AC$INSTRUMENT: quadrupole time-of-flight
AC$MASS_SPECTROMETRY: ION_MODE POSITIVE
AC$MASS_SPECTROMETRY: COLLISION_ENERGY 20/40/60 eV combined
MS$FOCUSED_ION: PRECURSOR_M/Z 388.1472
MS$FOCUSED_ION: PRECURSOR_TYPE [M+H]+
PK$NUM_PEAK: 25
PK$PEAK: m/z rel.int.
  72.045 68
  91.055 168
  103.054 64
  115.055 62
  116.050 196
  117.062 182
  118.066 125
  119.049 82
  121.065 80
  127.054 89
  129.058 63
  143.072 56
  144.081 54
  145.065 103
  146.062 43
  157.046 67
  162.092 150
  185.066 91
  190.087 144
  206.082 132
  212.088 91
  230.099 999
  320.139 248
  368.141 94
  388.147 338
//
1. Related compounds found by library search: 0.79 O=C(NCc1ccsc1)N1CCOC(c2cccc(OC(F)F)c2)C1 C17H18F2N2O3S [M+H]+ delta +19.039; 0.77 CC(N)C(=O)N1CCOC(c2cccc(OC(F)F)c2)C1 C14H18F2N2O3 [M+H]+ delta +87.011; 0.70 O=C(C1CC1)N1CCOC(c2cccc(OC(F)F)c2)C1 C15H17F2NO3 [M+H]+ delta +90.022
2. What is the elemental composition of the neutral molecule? C20H19F2N3O3
3. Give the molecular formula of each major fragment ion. 368.141 C20H19FN3O3+, 320.139 C19H18N3O2+, 230.099 C11H14F2NO2+, 212.088 C11H12F2NO+, 206.082 C11H12NO3+, 162.092 C10H12NO+, 145.065 C10H9O+, 91.055 C7H7+
4. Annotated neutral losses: FH (hydrogen fluoride) to 368.141
5. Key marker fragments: 91.055 = benzyl/tropylium
6. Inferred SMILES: c1ccc(OC(F)F)cc1C1CN(C(=O)NCc2cccc(C#N)c2)CCO1
7. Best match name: N-[(3-cyanophenyl)methyl]-2-[3-(difluoromethoxy)phenyl]morpholine-4-carboxamide
